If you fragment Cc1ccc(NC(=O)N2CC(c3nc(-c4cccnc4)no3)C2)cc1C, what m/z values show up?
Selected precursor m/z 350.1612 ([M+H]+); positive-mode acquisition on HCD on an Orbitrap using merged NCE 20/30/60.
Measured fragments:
Big peaks, over 30%: 121.039 / 132.056 [C7H6N3+] / 174.066 [C9H8N3O+] / 203.093 [C10H11N4O+] / 350.161 [C19H20N5O2+]
Mid-size peaks, 5 to 30%: 55.018 [C3H3O+] / 120.055 [C6H6N3+] / 148.076 [C9H10NO+]
